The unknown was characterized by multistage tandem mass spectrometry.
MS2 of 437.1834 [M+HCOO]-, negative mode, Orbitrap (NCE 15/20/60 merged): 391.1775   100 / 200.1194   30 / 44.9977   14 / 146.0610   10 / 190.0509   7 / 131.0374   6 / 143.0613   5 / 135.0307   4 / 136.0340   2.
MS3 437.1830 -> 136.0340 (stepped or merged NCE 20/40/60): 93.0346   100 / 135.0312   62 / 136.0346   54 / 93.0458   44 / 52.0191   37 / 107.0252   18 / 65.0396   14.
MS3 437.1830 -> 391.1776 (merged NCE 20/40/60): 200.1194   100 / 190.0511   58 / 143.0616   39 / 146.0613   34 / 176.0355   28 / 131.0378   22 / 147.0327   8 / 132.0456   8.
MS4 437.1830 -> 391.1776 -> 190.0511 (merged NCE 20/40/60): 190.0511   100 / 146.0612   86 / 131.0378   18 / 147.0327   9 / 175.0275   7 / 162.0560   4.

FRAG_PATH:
C23H25N4O5- -(CH2O2)-> C22H23N4O3- -(C12H15N3)-> C10H8NO3-
Formula	C22H24N4O3
Smiles	COc1cccc(C(=O)NCC(=O)N2CCC(c3c[nH]c4ncccc34)CC2)c1
